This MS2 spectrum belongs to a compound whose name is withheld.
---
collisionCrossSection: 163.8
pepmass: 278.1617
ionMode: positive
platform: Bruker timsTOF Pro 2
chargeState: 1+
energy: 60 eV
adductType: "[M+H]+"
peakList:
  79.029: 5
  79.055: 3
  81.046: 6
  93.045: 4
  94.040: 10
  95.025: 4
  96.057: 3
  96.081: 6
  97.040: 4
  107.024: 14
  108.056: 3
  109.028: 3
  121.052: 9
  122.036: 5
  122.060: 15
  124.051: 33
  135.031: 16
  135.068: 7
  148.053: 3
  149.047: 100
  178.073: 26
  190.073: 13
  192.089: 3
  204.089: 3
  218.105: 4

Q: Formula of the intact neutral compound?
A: C13H19N5O2
Q: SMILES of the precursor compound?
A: COCC1CCCN(c2nc3c(cnn3C)c(=O)[nH]2)C1
Q: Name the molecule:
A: 6-[3-(methoxymethyl)piperidin-1-yl]-1-methyl-1H,4H,5H-pyrazolo[3,4-d]pyrimidin-4-one
